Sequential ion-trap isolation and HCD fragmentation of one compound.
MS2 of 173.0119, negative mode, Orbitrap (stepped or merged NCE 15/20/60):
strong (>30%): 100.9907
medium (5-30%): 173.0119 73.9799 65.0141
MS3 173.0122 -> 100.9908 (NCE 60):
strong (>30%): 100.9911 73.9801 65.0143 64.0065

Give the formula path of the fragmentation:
C6H6ClN2O2- -(C3H4O2)-> C3H2ClN2-
{"adduct": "[M-H]-", "formula": "C6H7ClN2O2", "smiles": "O=C(O)CCn1cc(Cl)cn1", "name": "3-(4-chloro-1H-pyrazol-1-yl)propanoic acid"}
